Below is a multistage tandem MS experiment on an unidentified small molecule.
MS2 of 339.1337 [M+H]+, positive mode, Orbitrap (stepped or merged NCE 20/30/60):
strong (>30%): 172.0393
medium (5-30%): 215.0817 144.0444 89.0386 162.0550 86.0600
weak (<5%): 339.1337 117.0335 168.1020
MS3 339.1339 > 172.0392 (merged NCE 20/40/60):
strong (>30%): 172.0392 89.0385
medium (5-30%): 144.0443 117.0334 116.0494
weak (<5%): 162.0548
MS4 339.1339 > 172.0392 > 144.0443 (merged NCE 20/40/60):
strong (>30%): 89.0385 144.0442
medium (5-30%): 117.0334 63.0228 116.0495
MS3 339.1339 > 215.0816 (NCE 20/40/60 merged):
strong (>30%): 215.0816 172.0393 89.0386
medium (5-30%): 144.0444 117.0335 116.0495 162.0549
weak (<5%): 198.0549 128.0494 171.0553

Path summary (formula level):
C19H19N2O4+ -(C9H13NO2)-> C10H6NO2+ -(CO)-> C9H6NO+
C19H19N2O4+ -(C7H8O2)-> C12H11N2O2+
Question: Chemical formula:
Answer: C19H18N2O4
Question: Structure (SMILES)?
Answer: Cc1ccc(C2COCCN2C(=O)c2c[nH]c(=O)c3ccccc23)o1
